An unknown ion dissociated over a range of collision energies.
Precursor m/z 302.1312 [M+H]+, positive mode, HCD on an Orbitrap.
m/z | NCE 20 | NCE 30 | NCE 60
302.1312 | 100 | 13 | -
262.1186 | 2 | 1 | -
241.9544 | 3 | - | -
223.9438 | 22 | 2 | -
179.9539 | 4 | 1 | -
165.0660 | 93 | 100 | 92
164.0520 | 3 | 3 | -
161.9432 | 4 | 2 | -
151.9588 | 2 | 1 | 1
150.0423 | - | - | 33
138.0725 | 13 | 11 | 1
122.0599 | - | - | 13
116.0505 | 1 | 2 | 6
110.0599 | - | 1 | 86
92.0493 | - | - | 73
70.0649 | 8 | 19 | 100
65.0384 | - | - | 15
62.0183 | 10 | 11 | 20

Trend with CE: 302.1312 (C13H18F2N3O3+) dominant early, 70.0649 (C4H8N+) dominant late.
Give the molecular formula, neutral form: C13H17F2N3O3. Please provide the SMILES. COc1ccc(C)nc1NC(=O)N1CCC(OC(F)F)C1. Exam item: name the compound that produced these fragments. (3R)-3-(difluoromethoxy)-N-(3-methoxy-6-methylpyridin-2-yl)pyrrolidine-1-carboxamide.
